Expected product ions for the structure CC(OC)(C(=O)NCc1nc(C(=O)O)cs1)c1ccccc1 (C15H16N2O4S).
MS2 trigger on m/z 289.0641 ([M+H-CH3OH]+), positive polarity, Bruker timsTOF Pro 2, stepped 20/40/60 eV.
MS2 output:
- +++, > 30 %: 103.055 [C8H7+]
- ++, 5–30 %: 77.039 [C6H5+] 131.049 [C9H7O+] 141.996 [C5H4NO2S+] 271.054 [C14H11N2O2S+]
- +, ≤ 5 %: 141.012 [C5H5N2OS+] 147.068 [C9H9NO+] 289.064 [C14H13N2O3S+]
